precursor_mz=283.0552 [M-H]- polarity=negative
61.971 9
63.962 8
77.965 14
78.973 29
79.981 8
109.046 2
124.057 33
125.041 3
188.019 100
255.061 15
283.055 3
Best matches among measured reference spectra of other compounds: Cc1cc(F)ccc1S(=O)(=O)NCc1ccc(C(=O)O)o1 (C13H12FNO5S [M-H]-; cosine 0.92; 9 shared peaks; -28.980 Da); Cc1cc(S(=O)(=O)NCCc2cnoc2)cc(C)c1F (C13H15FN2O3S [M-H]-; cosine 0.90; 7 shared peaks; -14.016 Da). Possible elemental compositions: C12H13FN2O3S (-2.2 ppm), C6H12F4N2O6 (-2.4 ppm), C13H17O3PS (-4.0 ppm); 24 CHNOPSFCl formulas within 5 ppm. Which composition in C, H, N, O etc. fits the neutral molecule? C12H13FN2O3S. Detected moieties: sulfonamide; benzene ring; aryl fluoride. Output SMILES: c1cc(F)c(C)c(S(=O)(=O)NCCc2cnoc2)c1. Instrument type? Orbitrap ID-X, MSn scans merged into one pseudo-MS2. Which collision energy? NCE 15/20/40/60 merged.
